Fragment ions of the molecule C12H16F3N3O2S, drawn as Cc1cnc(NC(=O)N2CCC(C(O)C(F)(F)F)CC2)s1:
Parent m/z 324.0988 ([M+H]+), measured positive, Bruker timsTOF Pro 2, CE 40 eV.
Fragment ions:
73.0110 (4), 85.0451 (4), 97.0452 (2), 99.0607 (4), 109.0451 (15), 115.0330 (2), 127.0358 (5), 129.0515 (20, C7H7F2+), 141.0120 (100, C5H5N2OS+), 149.0576 (18, C7H8F3+), 150.0530 (16, C6H7F3N+), 168.0633 (6, C6H9F3NO+), 172.0573 (14, C8H8F2NO+), 184.0947 (33, C7H13F3NO+), 210.0738 (8, C8H11F3NO2+)
CCS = 172.2
